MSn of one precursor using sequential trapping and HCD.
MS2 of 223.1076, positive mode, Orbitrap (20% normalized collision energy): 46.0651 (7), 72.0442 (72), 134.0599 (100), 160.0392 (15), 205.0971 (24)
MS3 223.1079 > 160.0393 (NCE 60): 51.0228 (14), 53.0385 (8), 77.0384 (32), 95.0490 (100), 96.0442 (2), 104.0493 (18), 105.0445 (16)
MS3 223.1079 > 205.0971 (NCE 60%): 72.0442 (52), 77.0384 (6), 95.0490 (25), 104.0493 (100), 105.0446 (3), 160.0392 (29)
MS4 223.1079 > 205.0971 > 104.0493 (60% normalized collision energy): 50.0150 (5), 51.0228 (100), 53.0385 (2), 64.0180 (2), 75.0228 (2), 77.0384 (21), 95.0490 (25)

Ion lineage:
C11H15N2O3+ -(C2H9NO)-> C9H6NO2+
C11H15N2O3+ -(H2O)-> C11H13N2O2+ -(C4H7NO2)-> C7H6N+
1. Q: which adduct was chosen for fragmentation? [M+H]+
2. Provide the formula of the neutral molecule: C11H14N2O3
3. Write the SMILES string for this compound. Cc1ccc(NC(=O)N(C)C)c(C(=O)O)c1
